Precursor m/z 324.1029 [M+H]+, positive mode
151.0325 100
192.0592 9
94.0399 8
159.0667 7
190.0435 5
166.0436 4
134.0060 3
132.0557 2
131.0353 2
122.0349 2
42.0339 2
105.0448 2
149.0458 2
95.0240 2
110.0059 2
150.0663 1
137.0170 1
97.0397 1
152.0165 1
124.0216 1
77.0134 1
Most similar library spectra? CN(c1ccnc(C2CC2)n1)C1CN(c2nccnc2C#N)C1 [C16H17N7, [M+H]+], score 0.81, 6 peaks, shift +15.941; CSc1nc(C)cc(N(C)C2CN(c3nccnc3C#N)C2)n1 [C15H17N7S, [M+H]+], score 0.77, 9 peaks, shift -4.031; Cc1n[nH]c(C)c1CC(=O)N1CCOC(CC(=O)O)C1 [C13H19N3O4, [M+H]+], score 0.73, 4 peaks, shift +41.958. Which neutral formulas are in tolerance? C15H13N7S (+1.0 ppm), C14H17F4NOS (-3.3 ppm), C14H23ClFNS2 (+3.6 ppm), C14H18ClN5S (-4.7 ppm); 33 CHNOPSFCl formulas within 5 ppm. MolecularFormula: C15H13N7S. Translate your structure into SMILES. CN(c1ncnc2ccsc12)C1CN(c2nccnc2C#N)C1. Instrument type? Orbitrap ID-X. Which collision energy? NCE 60%.
